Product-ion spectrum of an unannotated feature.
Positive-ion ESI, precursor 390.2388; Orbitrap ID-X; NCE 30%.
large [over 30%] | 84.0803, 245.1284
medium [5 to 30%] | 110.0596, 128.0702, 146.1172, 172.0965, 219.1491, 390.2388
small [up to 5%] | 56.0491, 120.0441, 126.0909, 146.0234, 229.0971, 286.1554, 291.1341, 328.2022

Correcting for [M+H]+, the parent compound comes out at 390.2388 - 1.0073 = 389.2315 Da.
With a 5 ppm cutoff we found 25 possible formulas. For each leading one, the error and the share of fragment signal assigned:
C12H33FN7O4P -0.1 ppm, 77%
C21H31N3O4 +0.2 ppm, 100%
C14H31N9O2S -1.6 ppm, 98%
C17H35F3NO3P +2.2 ppm, 62%
Fragments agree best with C21H31N3O4, which has 8 rings plus double bonds and a +0.2 ppm error.
Interpretation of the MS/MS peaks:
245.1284 C14H17N2O2+, loss of C7H15NO2
219.1491 C13H19N2O+, loss of C8H13NO3
172.0965 C8H14NO3+, loss of C13H18N2O
146.1172 C7H16NO2+, loss of C14H16N2O2
128.0702 C6H10NO2+, loss of C15H22N2O2
110.0596 C6H8NO+, loss of C15H24N2O3
84.0803 C5H10N+, loss of C16H22N2O4; tetrahydropyridinium (piperidine type)
Each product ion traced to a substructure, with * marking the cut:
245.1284 *C(=O)Nc1ccc(C(=O)N2CCCCCC2)cc1
219.1491 *Nc1ccc(C(=O)N2CCCCCC2)cc1
172.0965 *C(=O)N1CCC(OCCO)CC1
146.1172 *N1CCC(OCCO)CC1
Structure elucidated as O=C(Nc1ccc(C(=O)N2CCCCCC2)cc1)N1CCC(OCCO)CC1; its formula is C21H31N3O4.
